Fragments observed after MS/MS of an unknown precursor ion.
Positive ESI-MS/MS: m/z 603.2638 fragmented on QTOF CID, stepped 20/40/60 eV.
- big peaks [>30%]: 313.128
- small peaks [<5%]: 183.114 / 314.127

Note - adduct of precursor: [2M+Na]+
Formula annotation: C14H18N4O3
Predicted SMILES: CC1CNCCN1C(=O)CCc1nc(-c2ccoc2)no1
